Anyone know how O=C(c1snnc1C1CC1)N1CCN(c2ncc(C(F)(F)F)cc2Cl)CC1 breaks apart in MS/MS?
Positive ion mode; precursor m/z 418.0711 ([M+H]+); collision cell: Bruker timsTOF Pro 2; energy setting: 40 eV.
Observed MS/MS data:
strong (>30%): 97.0113 223.0252 249.0407 250.0360 292.0464
medium (5-30%): 125.0064 179.9835 196.0141 197.0098 209.0096 221.0098 248.0203 264.0514
weak (<5%): 99.0269 206.9931 235.0258 247.0245 263.0442
